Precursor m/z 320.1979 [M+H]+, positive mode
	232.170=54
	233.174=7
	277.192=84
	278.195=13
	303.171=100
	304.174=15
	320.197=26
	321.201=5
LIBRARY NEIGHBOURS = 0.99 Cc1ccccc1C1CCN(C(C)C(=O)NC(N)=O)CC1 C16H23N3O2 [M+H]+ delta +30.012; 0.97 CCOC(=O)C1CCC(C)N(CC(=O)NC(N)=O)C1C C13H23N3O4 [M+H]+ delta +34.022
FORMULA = C17H25N3O3
PRECURSOR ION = C17H26N3O3+
FRAGMENTS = 303.171 C17H23N2O3+; 277.192 C16H25N2O2+; 232.170 C15H22NO+
NEUTRAL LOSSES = H3N (ammonia) to 303.171; CHNO (isocyanic acid) to 277.192
GROUPS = amide; imide; methoxy; tertiary amine; urea; benzene ring; piperidine
SMILES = COc1ccccc1CC1CCCN(C(C)C(=O)NC(N)=O)C1
INSTRUMENT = Bruker timsTOF Pro 2
COLLISION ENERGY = 20 eV
